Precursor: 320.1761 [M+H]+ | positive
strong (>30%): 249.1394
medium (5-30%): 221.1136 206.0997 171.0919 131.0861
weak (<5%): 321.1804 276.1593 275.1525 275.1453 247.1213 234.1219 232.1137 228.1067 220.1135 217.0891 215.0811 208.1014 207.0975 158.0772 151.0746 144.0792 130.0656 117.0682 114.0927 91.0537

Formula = C20H21N3O
Precursor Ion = C20H22N3O+
Diagnostic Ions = 91.0537 = benzyl/tropylium
Smiles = c1(C#N)cccc(NC(=O)C(C)NC(c2ccccc2)C2CC2)c1
Name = N-(3-cyanophenyl)-2-{[cyclopropyl(phenyl)methyl]amino}propanamide
Instrument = Bruker timsTOF Pro 2
Collision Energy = 40 eV
Ccs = 176.8
